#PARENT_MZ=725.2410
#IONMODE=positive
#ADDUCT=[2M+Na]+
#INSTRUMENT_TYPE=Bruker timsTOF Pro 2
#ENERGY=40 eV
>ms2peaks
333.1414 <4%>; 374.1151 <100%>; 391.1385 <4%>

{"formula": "C16H21N3O4S"}
